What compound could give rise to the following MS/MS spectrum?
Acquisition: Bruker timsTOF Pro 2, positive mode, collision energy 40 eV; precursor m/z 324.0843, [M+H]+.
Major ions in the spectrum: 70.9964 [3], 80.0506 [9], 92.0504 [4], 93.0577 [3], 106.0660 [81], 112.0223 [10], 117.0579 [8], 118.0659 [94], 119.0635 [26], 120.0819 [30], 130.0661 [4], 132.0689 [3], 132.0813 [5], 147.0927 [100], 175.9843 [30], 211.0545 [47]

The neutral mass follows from [M+H]+ as 324.0843 - 1.0073 = 323.0770 Da.
Of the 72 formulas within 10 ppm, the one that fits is C14H17N3O2S2 (+2.5 ppm, RDBE 8).
Which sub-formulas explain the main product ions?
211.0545 C9H11N2O2S+, loss of C5H7NS
175.9843 C5H6NO2S2+, loss of C9H12N2
147.0927 C9H11N2+, loss of C5H7NO2S2
120.0819 C8H10N+, loss of C6H8N2O2S2
118.0659 C8H8N+, loss of C6H10N2O2S2
112.0223 C5H6NS+, loss of C9H12N2O2S
106.0660 C7H8N+, loss of C7H10N2O2S2
Our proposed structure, Cc1nc(C)c(S(=O)(=O)N2CCC(c3ccccn3)C2)s1, matches the formula C14H17N3O2S2.
